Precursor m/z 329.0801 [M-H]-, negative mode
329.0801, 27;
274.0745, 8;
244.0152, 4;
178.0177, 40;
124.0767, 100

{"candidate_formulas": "C12H13F3N6S (-0.2 ppm), C10H15F4N4O2P (+1.5 ppm), C16H14F4O3 (-1.6 ppm), C7H16F5N4O3P (-1.9 ppm), C16H15ClN4O2 (-3.0 ppm); 41 CHNOPSFCl formulas within 5 ppm", "formula": "C16H15ClN4O2", "fragments": "274.0745 C14H13ClN3O-; 178.0177 C8H5ClN3-; 124.0767 C7H10NO-", "rdbe": "11", "name": "ESI-09", "smiles": "CC(C)(C)c1cc(C(=O)C(C#N)=NNc2cccc(Cl)c2)no1", "instrument": "Orbitrap ID-X", "collision_energy": "NCE 20"}
